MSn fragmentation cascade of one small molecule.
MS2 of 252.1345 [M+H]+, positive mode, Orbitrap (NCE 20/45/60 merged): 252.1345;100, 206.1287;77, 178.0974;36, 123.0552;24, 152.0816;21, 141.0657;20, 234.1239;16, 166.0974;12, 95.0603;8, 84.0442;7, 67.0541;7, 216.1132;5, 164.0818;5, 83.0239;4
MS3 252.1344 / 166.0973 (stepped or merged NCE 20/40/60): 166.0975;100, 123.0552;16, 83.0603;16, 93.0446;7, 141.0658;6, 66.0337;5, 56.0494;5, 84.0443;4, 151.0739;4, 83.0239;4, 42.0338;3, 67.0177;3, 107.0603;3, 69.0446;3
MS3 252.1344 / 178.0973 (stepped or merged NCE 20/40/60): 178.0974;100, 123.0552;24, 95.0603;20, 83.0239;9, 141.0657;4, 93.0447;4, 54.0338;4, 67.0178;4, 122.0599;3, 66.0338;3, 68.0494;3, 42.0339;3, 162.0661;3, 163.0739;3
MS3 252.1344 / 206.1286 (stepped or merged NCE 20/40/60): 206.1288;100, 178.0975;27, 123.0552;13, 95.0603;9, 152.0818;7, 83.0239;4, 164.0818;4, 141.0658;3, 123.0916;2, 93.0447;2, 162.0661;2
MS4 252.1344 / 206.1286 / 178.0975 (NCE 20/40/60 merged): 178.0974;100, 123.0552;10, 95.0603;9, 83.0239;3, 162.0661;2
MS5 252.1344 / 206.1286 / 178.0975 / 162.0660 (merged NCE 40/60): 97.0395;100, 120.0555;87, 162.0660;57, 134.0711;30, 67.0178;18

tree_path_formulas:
C12H18N3O3+, minus C4H6O2 gives C8H12N3O+
C12H18N3O3+, minus C3H6O2 gives C9H12N3O+
C12H18N3O3+, minus CH2O2 gives C11H16N3O+, minus C2H4 gives C9H12N3O+, minus CH4 gives C8H8N3O+
Question: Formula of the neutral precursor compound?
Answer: C12H17N3O3
Question: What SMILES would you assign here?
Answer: COc1cc(C)nc(N2CCCC(C(=O)O)C2)n1
